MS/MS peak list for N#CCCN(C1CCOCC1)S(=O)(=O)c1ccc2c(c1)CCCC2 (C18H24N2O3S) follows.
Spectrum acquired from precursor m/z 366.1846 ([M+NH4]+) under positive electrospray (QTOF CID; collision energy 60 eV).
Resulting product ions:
≤ 5 %: 65.038 / 103.055 / 159.093 / 195.049
5–30 %: 67.055 / 85.065 / 115.055 / 116.063 / 129.071
> 30 %: 91.055 / 131.086
Collision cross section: 189.9
